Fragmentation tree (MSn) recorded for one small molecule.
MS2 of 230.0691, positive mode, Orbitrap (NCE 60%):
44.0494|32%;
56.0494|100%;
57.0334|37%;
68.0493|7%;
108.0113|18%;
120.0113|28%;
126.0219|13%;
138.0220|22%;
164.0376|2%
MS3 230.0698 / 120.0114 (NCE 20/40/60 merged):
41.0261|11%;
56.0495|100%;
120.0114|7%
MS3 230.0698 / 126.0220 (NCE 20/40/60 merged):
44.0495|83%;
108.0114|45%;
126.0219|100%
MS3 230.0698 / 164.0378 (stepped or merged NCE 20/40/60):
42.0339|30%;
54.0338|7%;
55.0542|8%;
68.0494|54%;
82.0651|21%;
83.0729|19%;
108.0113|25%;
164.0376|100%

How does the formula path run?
C6H16NO6S+, minus C3H10O4 gives C3H6NO2S+
C6H16NO6S+, minus C4H8O3 gives C2H8NO3S+
C6H16NO6S+, minus CH6O3 gives C5H10NO3S+
{"adduct": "[M+H]+", "formula": "C6H15NO6S", "name": "TES", "smiles": "O=S(=O)(O)CCNC(CO)(CO)CO"}
